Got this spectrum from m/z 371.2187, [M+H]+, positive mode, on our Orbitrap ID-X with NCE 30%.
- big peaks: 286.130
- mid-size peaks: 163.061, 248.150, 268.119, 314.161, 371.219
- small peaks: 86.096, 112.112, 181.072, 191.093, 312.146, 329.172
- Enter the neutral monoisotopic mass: 370.2117
- The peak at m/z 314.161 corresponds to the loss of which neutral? C3H7N
- Molecular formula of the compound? C19H26N6O2
- Detected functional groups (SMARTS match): amide, methoxy, tertiary amine, aniline nitrogen, benzene ring, piperazine, pyrimidine
- Structure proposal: COc1ccc(NC(=O)c2cnc(N3CCN(C(C)C)CC3)nc2N)cc1
